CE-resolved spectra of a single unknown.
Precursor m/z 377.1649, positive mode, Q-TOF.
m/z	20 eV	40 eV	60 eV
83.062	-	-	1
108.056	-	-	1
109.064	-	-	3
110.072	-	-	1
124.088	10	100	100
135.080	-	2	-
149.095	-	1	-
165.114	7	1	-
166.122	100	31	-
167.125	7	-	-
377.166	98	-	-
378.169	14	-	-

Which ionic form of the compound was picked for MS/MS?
[M+H]+
Product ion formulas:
124.088 C6H10N3+
Elemental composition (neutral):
C18H24N4O3S
Assigned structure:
Cn1cc(N2CCN(S(=O)(=O)c3cccc4c3OC(C)(C)C4)CC2)cn1
